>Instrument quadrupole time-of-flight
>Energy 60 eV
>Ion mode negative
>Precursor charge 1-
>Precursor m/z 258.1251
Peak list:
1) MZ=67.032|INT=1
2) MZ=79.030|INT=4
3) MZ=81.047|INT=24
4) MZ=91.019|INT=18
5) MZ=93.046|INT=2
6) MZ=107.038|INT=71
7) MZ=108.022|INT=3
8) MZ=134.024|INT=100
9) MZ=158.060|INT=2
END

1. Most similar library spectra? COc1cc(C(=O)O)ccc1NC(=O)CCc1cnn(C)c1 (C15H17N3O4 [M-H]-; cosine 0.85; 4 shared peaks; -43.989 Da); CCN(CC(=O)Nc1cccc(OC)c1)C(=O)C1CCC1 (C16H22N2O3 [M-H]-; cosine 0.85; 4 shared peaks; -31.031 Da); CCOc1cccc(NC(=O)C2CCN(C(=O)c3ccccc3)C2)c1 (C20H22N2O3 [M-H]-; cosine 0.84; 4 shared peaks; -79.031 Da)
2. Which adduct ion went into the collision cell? [M-H]-
3. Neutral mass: 259.1321
4. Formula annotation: C14H17N3O2
5. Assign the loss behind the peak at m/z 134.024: C7H12N2
6. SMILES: CCOc1cccc(NC(=O)Cn2cc(C)cn2)c1
